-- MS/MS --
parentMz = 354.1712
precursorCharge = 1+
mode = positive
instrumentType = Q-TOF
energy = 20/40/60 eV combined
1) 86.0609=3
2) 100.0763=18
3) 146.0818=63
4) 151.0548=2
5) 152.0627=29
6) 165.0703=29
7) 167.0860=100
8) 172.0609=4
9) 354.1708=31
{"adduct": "[M+H]+", "neutral_mass": "353.1627", "candidate_formulas": "C16H26F3NO2S (+0.8 ppm), C21H23NO4 (+3.4 ppm), C11H22ClF2N9 (-4.4 ppm), C13H25ClF5N3 (-5.1 ppm), C11H25Cl2N9 (+8.3 ppm); 49 CHNOPSFCl formulas within 10 ppm", "formula": "C21H23NO4", "fragments": "172.0609 C7H10NO4+, 167.0860 C13H11+, 165.0703 C13H9+, 146.0818 C6H12NO3+, 100.0763 C5H10NO+", "rdbe": "11", "smiles": "COC1(C(=O)O)CCN(C(=O)CC(c2ccccc2)c2ccccc2)C1"}
